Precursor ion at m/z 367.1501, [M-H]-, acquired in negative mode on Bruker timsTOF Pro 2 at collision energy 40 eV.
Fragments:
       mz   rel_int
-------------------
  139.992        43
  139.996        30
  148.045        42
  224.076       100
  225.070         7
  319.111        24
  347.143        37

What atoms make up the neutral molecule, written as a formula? C18H25FN2O3S. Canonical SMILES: O=C(NC1CCCCC1F)c1ccc(S(=O)(=O)N2CCCCC2)cc1.
